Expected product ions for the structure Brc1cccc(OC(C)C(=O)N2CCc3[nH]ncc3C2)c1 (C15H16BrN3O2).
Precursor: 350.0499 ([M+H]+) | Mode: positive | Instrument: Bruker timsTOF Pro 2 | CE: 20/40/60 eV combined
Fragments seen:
peakList = {
    95.0611: (25, "C5H7N2+"),
    96.0686: (15, "C5H8N2+"),
    107.0609: (17, "C6H7N2+"),
    120.0572: (8, "C6H6N3+"),
    122.0719: (82, "C6H8N3+"),
    124.0871: (25, "C6H10N3+"),
    150.1030: (14, "C8H12N3+"),
    152.0952: 15,
    178.0982: (11, "C9H12N3O+"),
    179.1052: 8,
    198.9758: (13, "C8H8BrO+"),
    350.0501: (100, "C15H17BrN3O2+")
}
